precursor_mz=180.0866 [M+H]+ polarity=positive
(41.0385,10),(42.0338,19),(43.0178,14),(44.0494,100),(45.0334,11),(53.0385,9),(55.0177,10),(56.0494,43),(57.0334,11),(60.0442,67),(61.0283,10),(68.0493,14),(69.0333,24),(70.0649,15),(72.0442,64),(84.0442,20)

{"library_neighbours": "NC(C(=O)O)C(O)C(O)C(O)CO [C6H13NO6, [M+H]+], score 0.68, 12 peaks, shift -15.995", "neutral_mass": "179.0794", "formula": "C6H13NO5", "fragments": "84.0442 C4H6NO+; 72.0442 C3H6NO+; 69.0333 C4H5O+; 68.0493 C4H6N+; 60.0442 C2H6NO+; 56.0494 C3H6N+; 44.0494 C2H6N+; 42.0338 C2H4N+", "smiles": "NC(C=O)C(O)C(O)C(O)CO", "instrument": "Orbitrap ID-X", "collision_energy": "NCE 60%"}
